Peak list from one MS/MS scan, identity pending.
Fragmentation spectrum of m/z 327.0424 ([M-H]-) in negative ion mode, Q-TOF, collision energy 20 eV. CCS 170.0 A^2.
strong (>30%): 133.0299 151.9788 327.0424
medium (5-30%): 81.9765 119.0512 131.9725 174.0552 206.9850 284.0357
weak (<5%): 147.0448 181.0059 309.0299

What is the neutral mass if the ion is [M-H]-? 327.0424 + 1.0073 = 328.0497 Da.
Mass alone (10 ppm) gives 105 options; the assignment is C14H11F3N2O2S, error +1.0 ppm, RDBE 9.
Interpretation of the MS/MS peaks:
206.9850 C6H2F3N2OS-, loss of C8H8O
174.0552 C10H8NO2-, loss of C4H2F3NS
151.9788 C4HF3NS-, loss of C10H9NO2
133.0299 C8H5O2-, loss of C6H5F3N2S
131.9725 C4F2NS-, loss of C10H10FNO2
The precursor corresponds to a C14H11F3N2O2S species with structure O=C(NCc1nc(C(F)(F)F)cs1)C1COc2ccccc21.
Because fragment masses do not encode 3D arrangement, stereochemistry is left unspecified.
